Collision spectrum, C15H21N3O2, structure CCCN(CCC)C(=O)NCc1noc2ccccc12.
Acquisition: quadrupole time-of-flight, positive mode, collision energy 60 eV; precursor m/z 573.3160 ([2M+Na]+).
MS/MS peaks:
86.061 (15), 109.037 (12), 122.094 (5), 128.107 (43), 137.069 (9), 138.081 (3), 179.115 (26), 197.033 (33), 298.153 (100)
